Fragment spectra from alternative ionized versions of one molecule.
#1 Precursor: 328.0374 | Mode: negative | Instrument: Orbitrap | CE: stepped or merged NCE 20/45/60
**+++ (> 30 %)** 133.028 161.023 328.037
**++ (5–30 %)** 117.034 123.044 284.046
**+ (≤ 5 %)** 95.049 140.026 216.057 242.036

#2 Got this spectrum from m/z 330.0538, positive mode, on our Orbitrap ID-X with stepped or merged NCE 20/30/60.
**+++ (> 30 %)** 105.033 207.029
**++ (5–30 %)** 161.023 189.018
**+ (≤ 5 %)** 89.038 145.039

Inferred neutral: 329.0447 from 328.0374 as [M-H]-; 329.0465 from 330.0538 as [M+H]+
Question: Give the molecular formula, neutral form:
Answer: C17H12ClNO4
Question: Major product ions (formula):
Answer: from the [M-H]- precursor, 284.046 C16H11ClNO2-; 161.023 C9H5O3-; 133.028 C8H5O2-; 117.034 C8H5O-
Question: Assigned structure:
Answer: Cc1ccc(Cl)cc1NC(=O)c1cc2ccc(O)cc2oc1=O
